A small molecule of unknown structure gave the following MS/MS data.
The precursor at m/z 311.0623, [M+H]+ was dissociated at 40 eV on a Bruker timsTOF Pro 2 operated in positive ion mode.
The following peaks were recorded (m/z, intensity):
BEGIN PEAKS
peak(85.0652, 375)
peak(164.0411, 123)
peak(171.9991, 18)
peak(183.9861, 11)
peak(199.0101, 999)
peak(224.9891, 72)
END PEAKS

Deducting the [M+H]+ adduct from the precursor gives 311.0623 - 1.0073 = 310.0550 Da.
Taking C14H15ClN2O2S from the 83 candidates at 10 ppm (+2.4 ppm error, RDBE 8).
Diagnostic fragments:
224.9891 C9H6ClN2OS+, loss of C5H10O
199.0101 C8H8ClN2S+, loss of C6H8O2
164.0411 C8H8N2S+, loss of C6H8ClO2
85.0652 C5H9O+, loss of C9H7ClN2OS
Fragment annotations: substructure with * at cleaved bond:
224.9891 *C(=O)Nc1nc2c(C)ccc(Cl)c2s1
199.0101 *Nc1nc2c(C)ccc(Cl)c2s1
164.0411 *Nc1nc2c(C)ccc(*)c2s1
85.0652 *C1OCCC1C
The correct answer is rac-(2R,3S)-N-(7-chloro-4-methyl-1,3-benzothiazol-2-yl)-3-methyloxolane-2-carboxamide, C14H15ClN2O2S, SMILES Cc1ccc(Cl)c2sc(NC(=O)C3OCCC3C)nc12.
